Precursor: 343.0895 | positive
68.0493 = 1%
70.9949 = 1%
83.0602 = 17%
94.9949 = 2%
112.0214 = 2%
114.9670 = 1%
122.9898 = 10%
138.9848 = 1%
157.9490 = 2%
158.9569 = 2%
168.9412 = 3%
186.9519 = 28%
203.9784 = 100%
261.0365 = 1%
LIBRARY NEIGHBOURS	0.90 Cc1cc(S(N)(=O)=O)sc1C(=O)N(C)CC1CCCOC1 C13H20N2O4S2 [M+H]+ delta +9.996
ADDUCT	[M+H]+
NEUTRAL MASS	342.0820
CANDIDATE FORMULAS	C14H24Cl2O3S (-0.3 ppm), C13H18N4O3S2 (+0.6 ppm), C9H14F3N6O3P (+1.5 ppm), C10H19FN4O4S2 (-2.8 ppm); 52 CHNOPSFCl formulas within 5 ppm
FORMULA	C13H18N4O3S2
GROUPS	amide; sulfonamide; thiophene; imidazole
SMILES	Cc1cc(S(N)(=O)=O)sc1C(=O)NCCCn1ccnc1C
INSTRUMENT	Orbitrap ID-X
COLLISION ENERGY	60% (normalized)
